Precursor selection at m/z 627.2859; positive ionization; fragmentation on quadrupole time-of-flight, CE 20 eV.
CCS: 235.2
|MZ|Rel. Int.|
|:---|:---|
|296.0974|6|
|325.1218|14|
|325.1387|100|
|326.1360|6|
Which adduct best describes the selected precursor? [2M+Na]+
Top-ranked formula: C14H18N6O2
